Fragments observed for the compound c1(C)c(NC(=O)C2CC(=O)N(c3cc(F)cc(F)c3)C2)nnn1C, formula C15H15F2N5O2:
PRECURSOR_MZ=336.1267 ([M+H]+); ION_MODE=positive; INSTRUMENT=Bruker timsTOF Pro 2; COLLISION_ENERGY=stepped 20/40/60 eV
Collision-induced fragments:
strong (>30%): 195.0886 [C8H11N4O2+] 336.1281 [C15H16F2N5O2+] 142.0470 [C7H6F2N+]
medium (5-30%): 113.0745 167.0895 125.0722 207.0885 [C9H11N4O2+] 196.0574 [C10H8F2NO+] 114.0280 85.0764 [C4H9N2+] 318.1169 [C15H14F2N5O+]
weak (<5%): 115.0356 [C6H5F2+] 168.0625 [C9H8F2N+] 140.0318 [C7H4F2N+]
